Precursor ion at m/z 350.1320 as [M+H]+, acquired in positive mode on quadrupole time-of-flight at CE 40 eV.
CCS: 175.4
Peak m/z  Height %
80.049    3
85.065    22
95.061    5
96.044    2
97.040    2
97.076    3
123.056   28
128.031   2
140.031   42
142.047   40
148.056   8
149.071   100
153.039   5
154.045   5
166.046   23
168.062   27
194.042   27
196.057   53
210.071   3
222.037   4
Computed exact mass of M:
349.1238
Give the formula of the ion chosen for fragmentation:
C17H18F2N3O3+
Which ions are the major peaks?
196.057 C10H8F2NO+; 194.042 C10H6F2NO+; 168.062 C9H8F2N+; 166.046 C9H6F2N+; 149.071 C8H9N2O+; 142.047 C7H6F2N+; 140.031 C7H4F2N+; 85.065 C5H9O+
m/z 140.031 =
C7H4F2N+
Determine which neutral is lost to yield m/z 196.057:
C7H10N2O2
Composition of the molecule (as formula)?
C17H17F2N3O3
Note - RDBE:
10
Detected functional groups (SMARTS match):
lactam, methoxy, benzene ring, aryl fluoride
So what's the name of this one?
1-(2,4-difluorophenyl)-4-[3-(1-methoxycyclobutyl)-1,2,4-oxadiazol-5-yl]pyrrolidin-2-one
Q: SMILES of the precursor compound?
COC1(c2noc(C3CC(=O)N(c4ccc(F)cc4F)C3)n2)CCC1
